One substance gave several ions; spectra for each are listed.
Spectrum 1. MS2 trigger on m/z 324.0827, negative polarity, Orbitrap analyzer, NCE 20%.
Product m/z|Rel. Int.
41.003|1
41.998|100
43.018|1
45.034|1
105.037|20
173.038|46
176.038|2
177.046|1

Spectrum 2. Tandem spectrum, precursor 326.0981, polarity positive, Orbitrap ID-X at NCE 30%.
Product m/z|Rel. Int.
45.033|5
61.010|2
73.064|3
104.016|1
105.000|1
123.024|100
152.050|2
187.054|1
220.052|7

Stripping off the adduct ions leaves 325.0900 from 324.0827 as [M-H]-; 325.0908 from 326.0981 as [M+H]+.
Write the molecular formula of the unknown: C14H16FN3O3S
Key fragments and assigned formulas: from the [M-H]- precursor, 41.998 CNO-
SMILES: CCOCCSc1nnc(CNC(=O)c2ccc(F)cc2)o1
